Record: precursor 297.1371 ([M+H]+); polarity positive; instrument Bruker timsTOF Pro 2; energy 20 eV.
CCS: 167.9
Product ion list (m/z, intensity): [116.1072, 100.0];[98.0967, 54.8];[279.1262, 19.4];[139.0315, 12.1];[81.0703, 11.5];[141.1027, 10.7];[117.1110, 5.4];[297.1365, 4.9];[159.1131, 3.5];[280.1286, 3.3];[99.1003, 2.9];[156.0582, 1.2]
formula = C15H21ClN2O2
smiles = CC(NC(=O)NCC1CCCC1O)c1ccccc1Cl
